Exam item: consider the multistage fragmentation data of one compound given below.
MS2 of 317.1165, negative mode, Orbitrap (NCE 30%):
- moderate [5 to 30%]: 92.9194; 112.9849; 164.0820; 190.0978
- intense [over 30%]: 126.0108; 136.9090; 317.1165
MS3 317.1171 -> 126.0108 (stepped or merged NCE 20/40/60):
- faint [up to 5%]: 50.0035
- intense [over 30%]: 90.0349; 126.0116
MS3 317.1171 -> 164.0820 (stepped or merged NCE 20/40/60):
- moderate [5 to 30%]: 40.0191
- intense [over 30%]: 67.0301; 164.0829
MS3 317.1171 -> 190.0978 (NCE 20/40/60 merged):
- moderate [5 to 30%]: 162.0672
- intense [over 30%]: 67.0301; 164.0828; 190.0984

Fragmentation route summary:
C16H18ClN4O- -(C10H13N3O)-> C6H5ClN-
C16H18ClN4O- -(C8H8ClN)-> C8H10N3O-
C16H18ClN4O- -(C6H6ClN)-> C10H12N3O-
Which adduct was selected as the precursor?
[M-H]-
Q: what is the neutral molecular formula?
C16H19ClN4O
SMILES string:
C1CN(c2ccccc2Cl)CCN1c1nc(=O)cc(CC)[nH]1
